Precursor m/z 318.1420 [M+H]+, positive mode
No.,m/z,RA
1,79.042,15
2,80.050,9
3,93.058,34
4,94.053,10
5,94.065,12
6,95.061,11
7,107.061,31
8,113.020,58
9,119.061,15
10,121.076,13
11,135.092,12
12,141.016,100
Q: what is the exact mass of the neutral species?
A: 317.1340
Q: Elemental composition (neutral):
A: C17H17F2N3O
Q: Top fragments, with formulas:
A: 141.016 C7H3F2O+, 135.092 C8H11N2+, 121.076 C7H9N2+, 119.061 C7H7N2+, 113.020 C6H3F2+, 107.061 C6H7N2+, 93.058 C6H7N+, 79.042 C5H5N+
Q: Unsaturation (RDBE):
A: 10
Q: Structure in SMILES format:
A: CC1CN(c2ccncc2)CCN1C(=O)c1cc(F)cc(F)c1
Q: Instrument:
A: Bruker timsTOF Pro 2
Q: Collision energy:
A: 60 eV
Q: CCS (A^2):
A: 176.3
